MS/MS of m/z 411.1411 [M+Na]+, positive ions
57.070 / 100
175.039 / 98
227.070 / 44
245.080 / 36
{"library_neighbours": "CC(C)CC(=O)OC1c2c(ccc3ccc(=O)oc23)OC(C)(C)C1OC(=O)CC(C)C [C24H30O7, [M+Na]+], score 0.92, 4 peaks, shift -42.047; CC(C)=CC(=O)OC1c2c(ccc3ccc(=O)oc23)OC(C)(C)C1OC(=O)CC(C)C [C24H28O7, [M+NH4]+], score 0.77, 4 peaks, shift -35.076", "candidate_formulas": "C21H24O7 (-0.8 ppm), C18H24F3N2O2P (-2.2 ppm), C18H16N10O (+2.6 ppm), C16H27F3O5S (-3.2 ppm); 60 CHNOPSFCl formulas within 5 ppm", "formula": "C21H24O7", "precursor_ion": "C21H24NaO7+", "smiles": "CCC(C)C(=O)OC1C(OC(C)=O)c2c(ccc3ccc(=O)oc23)OC1(C)C", "name": "Visnadine", "instrument": "Orbitrap ID-X", "collision_energy": "60% (normalized)"}
